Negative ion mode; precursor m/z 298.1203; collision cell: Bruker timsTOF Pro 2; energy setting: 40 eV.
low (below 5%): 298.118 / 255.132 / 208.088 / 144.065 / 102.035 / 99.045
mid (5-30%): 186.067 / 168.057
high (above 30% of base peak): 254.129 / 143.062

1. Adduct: [M-H]-
2. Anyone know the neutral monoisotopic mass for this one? 299.1270
3. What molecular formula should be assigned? C16H17N3O3
4. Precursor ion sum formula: C16H16N3O3-
5. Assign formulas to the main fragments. 254.129 C15H16N3O-; 186.067 C10H8N3O-; 143.062 C9H7N2-
6. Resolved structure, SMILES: O=C(O)C1CCCN(C(=O)c2cc(-c3ccccc3)[nH]n2)C1
